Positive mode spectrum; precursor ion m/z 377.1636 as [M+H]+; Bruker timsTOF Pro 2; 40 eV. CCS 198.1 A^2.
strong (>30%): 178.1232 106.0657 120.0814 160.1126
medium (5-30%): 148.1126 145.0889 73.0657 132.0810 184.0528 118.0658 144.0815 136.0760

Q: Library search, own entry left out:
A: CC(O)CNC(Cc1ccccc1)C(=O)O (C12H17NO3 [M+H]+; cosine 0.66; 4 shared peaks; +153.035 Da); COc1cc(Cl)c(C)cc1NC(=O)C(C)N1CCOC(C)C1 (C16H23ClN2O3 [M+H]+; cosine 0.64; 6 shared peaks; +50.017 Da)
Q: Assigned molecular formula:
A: C20H25ClN2O3
Q: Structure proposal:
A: CCC(O)CN(CC(=O)Nc1cc(C)c(Cl)cc1OC)c1ccccc1
